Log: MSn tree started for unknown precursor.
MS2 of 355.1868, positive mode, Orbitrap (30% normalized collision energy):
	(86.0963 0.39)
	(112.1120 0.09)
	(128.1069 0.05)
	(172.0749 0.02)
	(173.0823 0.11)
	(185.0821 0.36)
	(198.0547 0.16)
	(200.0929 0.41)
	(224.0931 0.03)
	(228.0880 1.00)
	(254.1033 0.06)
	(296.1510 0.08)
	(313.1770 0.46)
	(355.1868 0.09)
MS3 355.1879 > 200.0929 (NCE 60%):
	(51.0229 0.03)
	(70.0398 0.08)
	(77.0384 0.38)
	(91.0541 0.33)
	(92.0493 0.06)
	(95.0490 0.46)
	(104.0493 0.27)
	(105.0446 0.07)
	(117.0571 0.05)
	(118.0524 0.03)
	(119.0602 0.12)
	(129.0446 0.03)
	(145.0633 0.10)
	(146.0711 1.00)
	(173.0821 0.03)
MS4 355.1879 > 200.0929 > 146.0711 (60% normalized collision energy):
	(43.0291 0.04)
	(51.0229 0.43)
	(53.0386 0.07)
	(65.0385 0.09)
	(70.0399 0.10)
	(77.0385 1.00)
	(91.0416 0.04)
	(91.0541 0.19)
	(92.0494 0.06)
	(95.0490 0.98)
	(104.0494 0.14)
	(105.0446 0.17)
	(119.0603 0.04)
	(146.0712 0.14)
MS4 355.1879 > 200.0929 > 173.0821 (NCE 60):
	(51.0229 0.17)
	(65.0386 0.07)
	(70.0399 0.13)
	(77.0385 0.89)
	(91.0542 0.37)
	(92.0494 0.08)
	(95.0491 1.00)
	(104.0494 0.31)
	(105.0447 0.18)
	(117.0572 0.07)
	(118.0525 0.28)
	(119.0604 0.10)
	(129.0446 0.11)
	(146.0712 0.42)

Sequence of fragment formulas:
C18H23N6O2+ -(C8H13NO2)-> C10H10N5+ -(C2H2N2)-> C8H8N3+
C18H23N6O2+ -(C8H13NO2)-> C10H10N5+ -(CHN)-> C9H9N4+
1. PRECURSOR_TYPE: [M+H]+
2. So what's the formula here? C18H22N6O2
3. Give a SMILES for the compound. CC(=O)NC(CC(C)C)c1nc(Cc2nncn2-c2ccccc2)no1
